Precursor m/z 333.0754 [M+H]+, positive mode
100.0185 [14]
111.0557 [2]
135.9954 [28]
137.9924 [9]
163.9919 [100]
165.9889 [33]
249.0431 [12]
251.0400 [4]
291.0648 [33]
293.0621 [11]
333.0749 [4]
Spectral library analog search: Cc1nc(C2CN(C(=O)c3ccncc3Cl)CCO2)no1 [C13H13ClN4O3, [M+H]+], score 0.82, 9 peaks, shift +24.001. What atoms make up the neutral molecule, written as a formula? C15H13ClN4O3. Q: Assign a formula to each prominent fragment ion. 291.0648 C13H12ClN4O2+, 249.0431 C12H10ClN2O2+, 163.9919 C8H3ClNO+, 135.9954 C7H3ClN+, 100.0185 C7H2N+. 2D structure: Cc1nc(C2CN(C(=O)c3cc(C#N)ccc3Cl)CCO2)no1. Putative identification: 4-chloro-3-[2-(5-methyl-1,2,4-oxadiazol-3-yl)morpholine-4-carbonyl]benzonitrile. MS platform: Bruker timsTOF Pro 2. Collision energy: 20/40/60 eV combined. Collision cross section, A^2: 171.5.
